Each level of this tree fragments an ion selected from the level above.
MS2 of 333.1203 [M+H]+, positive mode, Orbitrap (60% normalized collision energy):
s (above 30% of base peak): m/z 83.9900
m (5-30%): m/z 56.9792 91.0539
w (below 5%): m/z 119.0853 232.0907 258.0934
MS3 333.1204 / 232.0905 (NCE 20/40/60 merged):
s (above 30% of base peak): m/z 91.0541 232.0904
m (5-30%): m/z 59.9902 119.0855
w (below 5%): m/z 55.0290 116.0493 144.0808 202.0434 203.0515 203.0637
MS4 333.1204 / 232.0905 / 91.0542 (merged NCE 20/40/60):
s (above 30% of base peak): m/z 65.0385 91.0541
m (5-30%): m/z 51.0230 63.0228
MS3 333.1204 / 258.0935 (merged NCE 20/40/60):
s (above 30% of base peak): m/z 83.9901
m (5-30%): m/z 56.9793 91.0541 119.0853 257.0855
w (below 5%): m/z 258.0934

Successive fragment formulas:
C16H21N4S2+, minus C3H7S gives C13H14N4S+
Formula	C16H20N4S2
Smiles	CCCSCc1nnc2sc(C(CC)c3ccccc3)nn12
Name	6-(1-phenylpropyl)-3-[(propylsulfanyl)methyl][1,2,4]triazolo[3,4-b][1,3,4]thiadiazole
